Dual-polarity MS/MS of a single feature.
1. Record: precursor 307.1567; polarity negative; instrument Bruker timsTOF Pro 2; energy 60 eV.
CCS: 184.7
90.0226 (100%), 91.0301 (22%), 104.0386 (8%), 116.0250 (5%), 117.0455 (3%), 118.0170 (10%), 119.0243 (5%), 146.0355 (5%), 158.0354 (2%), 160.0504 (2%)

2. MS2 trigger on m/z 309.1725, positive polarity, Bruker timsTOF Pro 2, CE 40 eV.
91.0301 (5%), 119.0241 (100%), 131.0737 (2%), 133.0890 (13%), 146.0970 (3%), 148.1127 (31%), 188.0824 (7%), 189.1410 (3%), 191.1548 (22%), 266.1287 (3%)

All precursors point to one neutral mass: 308.1640 from 307.1567 as [M-H]-, 308.1652 from 309.1725 as [M+H]+.
Which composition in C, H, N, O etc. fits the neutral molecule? C18H20N4O
What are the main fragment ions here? from the [M+H]+ precursor, 191.1548 C12H19N2+, 188.0824 C10H10N3O+, 148.1127 C10H14N+, 133.0890 C9H11N+, 119.0241 C6H3N2O+
Enter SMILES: Cc1cccc(N2CCN(C(=O)c3c[nH]c(C#N)c3)CC2)c1C
